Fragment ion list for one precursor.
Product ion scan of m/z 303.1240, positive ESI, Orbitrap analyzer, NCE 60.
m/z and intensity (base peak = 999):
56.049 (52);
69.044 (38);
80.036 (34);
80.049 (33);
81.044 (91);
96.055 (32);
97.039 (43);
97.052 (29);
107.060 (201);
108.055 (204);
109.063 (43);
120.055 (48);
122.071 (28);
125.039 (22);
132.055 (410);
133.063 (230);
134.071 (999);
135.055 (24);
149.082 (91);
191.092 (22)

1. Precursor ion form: [M+H]+
2. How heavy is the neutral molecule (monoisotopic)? 302.1179
3. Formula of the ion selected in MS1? C15H16FN4O2+
4. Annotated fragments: 149.082 C7H9N4+, 134.071 C7H8N3+, 133.063 C7H7N3+, 132.055 C7H6N3+, 108.055 C5H6N3+, 107.060 C6H7N2+, 81.044 C4H5N2+, 56.049 C3H6N+
5. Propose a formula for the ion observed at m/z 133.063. C7H7N3+
6. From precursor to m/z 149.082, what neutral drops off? C8H7FO2
7. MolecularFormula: C15H15FN4O2
8. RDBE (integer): 10
9. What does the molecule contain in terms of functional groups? amide; aniline nitrogen; benzene ring; aryl fluoride
10. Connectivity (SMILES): c1cc(OCC(=O)NC2CN(c3cnccn3)C2)ccc1F
11. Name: 2-(4-fluorophenoxy)-N-[1-(pyrazin-2-yl)azetidin-3-yl]acetamide
